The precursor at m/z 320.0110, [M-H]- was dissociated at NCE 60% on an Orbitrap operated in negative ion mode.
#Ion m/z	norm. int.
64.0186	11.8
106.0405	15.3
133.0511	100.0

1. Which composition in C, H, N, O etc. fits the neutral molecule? C13H9Cl2N5O
2. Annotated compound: N-(2,3-Dichlorophenyl)-3-methyl-[1,2,4]triazolo[4,3-b]pyridazine-6-carboxamide
3. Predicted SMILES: Cc1nnc2ccc(C(=O)Nc3cccc(Cl)c3Cl)nn12
